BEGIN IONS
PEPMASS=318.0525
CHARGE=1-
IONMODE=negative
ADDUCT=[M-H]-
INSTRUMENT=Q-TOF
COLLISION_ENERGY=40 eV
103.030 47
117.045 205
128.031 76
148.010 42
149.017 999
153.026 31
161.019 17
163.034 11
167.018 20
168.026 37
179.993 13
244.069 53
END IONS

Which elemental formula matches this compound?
C15H11F2N3OS
What's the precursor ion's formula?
C15H10F2N3OS-
Substructures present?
amide, thioether, benzene ring, pyridine, imidazole, aryl fluoride
Resolved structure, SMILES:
O=C(CSc1ncc2ccccn12)Nc1ccc(F)c(F)c1
